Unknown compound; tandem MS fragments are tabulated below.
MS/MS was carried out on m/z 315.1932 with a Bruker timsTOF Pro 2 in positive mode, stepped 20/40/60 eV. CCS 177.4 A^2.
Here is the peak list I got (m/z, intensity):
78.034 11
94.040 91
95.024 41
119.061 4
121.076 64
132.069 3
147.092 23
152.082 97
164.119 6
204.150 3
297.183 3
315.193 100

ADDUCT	[M+H]+
FORMULA	C16H22N6O
SMILES	CC(CN1CCN(c2ccccn2)CC1)NC(=O)c1cc[nH]n1
